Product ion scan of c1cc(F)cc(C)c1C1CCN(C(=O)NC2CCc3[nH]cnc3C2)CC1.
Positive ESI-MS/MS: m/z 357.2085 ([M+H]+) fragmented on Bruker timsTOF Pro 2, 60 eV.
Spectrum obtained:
Ion m/z   Int. %
-------------------
77.038    22
94.065    59
95.060    51
104.050   29
121.076   100
123.061   33
164.082   94
Collision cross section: 198.9
